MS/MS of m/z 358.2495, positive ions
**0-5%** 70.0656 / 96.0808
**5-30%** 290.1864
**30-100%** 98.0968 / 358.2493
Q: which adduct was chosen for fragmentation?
[M+H]+
neutral_monoisotopic_mass:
357.2416
Assigned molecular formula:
C21H31N3O2
Which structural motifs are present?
amide, tertiary amine, aniline nitrogen, benzene ring, piperidine
Please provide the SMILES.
Cc1ccc(NC2COC3(CCC3)C2)cc1NC(=O)CN1CCCCC1
Instrument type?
Bruker timsTOF Pro 2
CE:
20/40/60 eV combined
Collision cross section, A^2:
192.9
